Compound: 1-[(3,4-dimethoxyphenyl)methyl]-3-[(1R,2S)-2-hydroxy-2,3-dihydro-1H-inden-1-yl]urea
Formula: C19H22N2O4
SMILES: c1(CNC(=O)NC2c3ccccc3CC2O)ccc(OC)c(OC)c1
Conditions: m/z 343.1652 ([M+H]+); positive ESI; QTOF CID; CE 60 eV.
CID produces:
strong (>30%): 77.039 79.055 105.070 107.050 133.066 151.076
medium (5-30%): 91.055 103.055 106.041 115.055 135.045 136.053
